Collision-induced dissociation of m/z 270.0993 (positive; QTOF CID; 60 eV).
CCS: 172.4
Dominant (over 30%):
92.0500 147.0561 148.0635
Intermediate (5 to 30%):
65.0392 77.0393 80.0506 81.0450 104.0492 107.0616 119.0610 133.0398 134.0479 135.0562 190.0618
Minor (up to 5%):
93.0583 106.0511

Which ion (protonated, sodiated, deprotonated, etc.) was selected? [M+H]+. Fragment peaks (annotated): 147.0561 C8H7N2O+, 119.0610 C7H7N2+, 81.0450 C4H5N2+. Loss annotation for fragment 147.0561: C5H5N3O. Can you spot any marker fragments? 77.0393 = phenyl. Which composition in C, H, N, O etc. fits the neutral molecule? C13H11N5O2. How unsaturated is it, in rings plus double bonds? 11. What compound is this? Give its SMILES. O=C(NCc1ccc2[nH]c(=O)[nH]c2c1)c1cnccn1.
